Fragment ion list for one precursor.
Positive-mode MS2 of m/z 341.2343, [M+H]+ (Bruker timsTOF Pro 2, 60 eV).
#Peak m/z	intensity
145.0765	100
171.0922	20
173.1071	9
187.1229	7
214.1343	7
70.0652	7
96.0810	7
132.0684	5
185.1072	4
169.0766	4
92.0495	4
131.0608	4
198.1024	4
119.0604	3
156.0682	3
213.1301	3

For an [M+H]+ ion, the uncharged species has mass 341.2343 - 1.0073 = 340.2270 Da.
20 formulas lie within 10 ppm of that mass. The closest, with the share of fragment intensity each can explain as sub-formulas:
C17H29FN4O2 -1.3 ppm, 26%
C20H28N4O +2.1 ppm, 98%
C13H25FN10 +6.6 ppm, 79%
Assigned: C20H28N4O; ppm error +2.1; rings + double bonds 9.
Explaining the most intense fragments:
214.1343 C13H16N3+, loss of C7H13NO
187.1229 C12H15N2+, loss of C8H14N2O
185.1072 C12H13N2+, loss of C8H16N2O
173.1071 C11H13N2+, loss of C9H16N2O
171.0922 C11H11N2+, loss of C9H18N2O
145.0765 C9H9N2+, loss of C11H20N2O
132.0684 C8H8N2+, loss of C12H21N2O
96.0810 C6H10N+, loss of C14H19N3O
70.0652 C4H8N+, loss of C16H21N3O
Substructure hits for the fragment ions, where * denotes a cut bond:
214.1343 *CN1CCCC(c2nc3ccccc3n2*)C1
173.1071 *C(*)c1nc2ccccc2n1C(C)C
171.0922 *C(*)c1nc2ccccc2n1C(C)C
96.0810 *CN1CCCC(*)C1
Best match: N-cyclopropyl-2-{3-[1-(propan-2-yl)-1H-1,3-benzodiazol-2-yl]piperidin-1-yl}acetamide (C20H28N4O), SMILES CC(C)n1c(C2CCCN(CC(=O)NC3CC3)C2)nc2ccccc21
